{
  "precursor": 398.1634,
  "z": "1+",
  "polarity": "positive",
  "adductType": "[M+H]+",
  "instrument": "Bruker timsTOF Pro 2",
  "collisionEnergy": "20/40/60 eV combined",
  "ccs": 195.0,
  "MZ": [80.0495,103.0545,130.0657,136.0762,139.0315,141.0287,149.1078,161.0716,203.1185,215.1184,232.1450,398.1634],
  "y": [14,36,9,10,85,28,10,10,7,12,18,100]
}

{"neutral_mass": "397.1557", "precursor_ion": "C22H25ClN3O2+", "fragments": "232.1450 C13H18N3O+; 215.1184 C13H15N2O+; 139.0315 C8H8Cl+; 103.0545 C8H7+; 80.0495 C5H6N+", "formula": "C22H24ClN3O2", "rdbe": "12", "groups": "amide, lactam, benzene ring, pyridine, aryl chloride", "smiles": "CC(C(=O)NCC1CC(=O)N(C2CC2)C1c1ccncc1)c1ccccc1Cl"}
